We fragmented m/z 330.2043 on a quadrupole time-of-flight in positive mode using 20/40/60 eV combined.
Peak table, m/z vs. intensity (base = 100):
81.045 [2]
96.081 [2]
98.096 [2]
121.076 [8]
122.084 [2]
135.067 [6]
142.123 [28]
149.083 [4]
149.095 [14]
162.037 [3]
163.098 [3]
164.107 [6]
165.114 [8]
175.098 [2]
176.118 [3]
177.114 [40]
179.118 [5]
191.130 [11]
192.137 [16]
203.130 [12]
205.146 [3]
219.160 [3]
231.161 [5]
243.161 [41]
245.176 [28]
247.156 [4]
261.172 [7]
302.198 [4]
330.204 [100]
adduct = [M+H]+
formula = C16H23N7O
smiles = OC1(Cn2ccnn2)CCCN(c2cc(N3CCCC3)ncn2)C1
